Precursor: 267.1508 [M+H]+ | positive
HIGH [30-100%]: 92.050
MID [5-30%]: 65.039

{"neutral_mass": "266.1431", "candidate_formulas": "C14H19FN2O2 (+1.8 ppm), C14H22N2OS (-6.6 ppm), C7H16F2N8O (+7.6 ppm); 12 CHNOPSFCl formulas within 10 ppm", "formula": "C14H19FN2O2", "fragments": "92.050 C6H6N+", "smiles": "COc1cc(C)cnc1C(=O)N1CCCC(C)(F)C1", "name": "2-(3-fluoro-3-methylpiperidine-1-carbonyl)-3-methoxy-5-methylpyridine", "instrument": "Bruker timsTOF Pro 2", "collision_energy": "60 eV"}
